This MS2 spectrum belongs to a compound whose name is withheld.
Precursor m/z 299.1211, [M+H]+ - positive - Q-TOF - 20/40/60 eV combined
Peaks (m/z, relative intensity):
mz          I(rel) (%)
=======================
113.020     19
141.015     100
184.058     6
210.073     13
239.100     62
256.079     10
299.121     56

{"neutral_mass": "298.1129", "precursor_ion": "C14H17F2N2O3+", "fragments": "256.079 C12H12F2NO3+; 239.100 C12H13F2N2O+; 210.073 C11H10F2NO+; 184.058 C9H8F2NO+; 141.015 C7H3F2O+; 113.020 C6H3F2+", "neutral_losses": "C2H4O2 (acetic acid) to 239.100", "formula": "C14H16F2N2O3", "rdbe": "7", "groups": "carboxylic acid, amide, tertiary amine, benzene ring, piperazine, aryl fluoride", "smiles": "O=C(c1c(F)cccc1F)N1CCN(CCC(=O)O)CC1"}
